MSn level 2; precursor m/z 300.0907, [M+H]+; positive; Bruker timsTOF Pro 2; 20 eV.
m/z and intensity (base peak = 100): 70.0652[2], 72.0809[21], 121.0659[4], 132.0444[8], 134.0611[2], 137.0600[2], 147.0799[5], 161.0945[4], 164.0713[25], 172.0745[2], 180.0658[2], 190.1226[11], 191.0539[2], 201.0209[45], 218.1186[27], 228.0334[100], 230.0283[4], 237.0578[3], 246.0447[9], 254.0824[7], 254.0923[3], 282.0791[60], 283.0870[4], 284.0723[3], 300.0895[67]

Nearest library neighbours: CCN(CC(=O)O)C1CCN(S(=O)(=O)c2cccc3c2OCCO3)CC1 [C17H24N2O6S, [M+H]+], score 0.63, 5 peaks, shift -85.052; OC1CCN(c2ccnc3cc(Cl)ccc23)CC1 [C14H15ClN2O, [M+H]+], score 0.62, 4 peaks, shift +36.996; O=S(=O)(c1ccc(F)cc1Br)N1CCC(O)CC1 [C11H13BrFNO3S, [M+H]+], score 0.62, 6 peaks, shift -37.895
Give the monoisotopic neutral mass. 299.0827
Formula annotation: C13H17NO5S
Can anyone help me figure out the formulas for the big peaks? 283.0870 C13H17NO4S+; 282.0791 C13H16NO4S+; 254.0824 C12H16NO3S+; 246.0447 C9H12NO5S+; 230.0283 C12H8NO2S+; 228.0334 C9H10NO4S+; 201.0209 C8H9O4S+; 72.0809 C4H10N+
Neutral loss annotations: H2O (water) to 282.0791, CH2O2 (formic acid (or H2O + CO)) to 254.0824
What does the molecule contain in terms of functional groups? carboxylic acid; methoxy; sulfonamide; benzene ring
Annotation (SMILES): O=S(=O)(NC(C)C=C)c1ccc(OC)c(CC(=O)O)c1
